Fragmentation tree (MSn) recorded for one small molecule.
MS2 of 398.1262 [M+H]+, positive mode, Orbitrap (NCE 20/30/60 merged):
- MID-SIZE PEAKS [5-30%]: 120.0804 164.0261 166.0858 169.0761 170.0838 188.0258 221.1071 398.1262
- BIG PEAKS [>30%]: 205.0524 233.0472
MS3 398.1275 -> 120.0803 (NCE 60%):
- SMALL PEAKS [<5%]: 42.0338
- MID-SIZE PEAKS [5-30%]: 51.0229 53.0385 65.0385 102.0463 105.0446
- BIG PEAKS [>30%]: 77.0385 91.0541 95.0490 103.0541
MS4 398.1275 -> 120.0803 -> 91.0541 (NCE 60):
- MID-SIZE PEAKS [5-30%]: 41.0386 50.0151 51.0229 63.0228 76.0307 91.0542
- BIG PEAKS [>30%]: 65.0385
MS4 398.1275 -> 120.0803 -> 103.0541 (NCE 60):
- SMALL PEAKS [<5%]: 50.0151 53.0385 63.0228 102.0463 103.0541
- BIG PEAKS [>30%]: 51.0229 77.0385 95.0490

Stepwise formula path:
C21H21ClN3O3+ -(C13H11ClN2O3)-> C8H10N+ -(CH3N)-> C7H7+
C21H21ClN3O3+ -(C13H11ClN2O3)-> C8H10N+ -(H3N)-> C8H7+
1. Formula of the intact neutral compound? C21H20ClN3O3
2. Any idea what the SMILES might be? Cc1[nH]nc(-c2ccc(Cl)cc2)c1CC(=O)NC(Cc1ccccc1)C(=O)O
